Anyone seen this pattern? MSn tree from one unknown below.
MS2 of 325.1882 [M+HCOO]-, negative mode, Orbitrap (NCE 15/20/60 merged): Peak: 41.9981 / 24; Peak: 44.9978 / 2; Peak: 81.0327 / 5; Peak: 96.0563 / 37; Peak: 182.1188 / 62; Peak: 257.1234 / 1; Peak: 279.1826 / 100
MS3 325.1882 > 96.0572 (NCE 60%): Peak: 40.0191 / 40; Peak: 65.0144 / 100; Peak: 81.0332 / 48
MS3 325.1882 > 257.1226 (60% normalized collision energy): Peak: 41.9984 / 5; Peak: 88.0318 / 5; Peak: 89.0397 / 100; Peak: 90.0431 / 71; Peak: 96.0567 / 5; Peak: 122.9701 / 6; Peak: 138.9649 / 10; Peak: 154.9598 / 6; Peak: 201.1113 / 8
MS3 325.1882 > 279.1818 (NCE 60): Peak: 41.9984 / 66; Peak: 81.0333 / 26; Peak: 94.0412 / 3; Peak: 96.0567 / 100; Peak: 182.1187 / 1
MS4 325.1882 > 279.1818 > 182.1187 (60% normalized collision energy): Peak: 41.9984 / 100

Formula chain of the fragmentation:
C15H25N4O4- -(C11H19NO4)-> C4H6N3-
C15H25N4O4- -(CH2O2)-> C14H23N4O2- -(C4H7N3)-> C10H16NO2-
What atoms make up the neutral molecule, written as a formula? C14H24N4O2
Top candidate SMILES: Cn1nccc1NC(=O)NC(C)(CO)C1CCCCC1
